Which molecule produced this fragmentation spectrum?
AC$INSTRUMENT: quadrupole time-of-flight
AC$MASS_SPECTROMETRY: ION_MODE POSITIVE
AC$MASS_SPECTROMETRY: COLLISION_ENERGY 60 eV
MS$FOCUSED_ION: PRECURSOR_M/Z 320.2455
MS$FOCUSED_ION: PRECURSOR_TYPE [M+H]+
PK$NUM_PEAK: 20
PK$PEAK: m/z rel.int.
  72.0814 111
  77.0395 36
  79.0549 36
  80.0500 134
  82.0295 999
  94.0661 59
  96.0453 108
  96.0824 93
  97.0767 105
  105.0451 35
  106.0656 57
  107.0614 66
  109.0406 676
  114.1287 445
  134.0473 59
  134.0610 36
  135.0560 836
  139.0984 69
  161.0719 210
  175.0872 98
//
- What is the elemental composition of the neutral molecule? C17H29N5O
- Any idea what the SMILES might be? CC(C)N(Cc1cn(Cc2coc(C(C)(C)C)n2)nn1)C(C)C
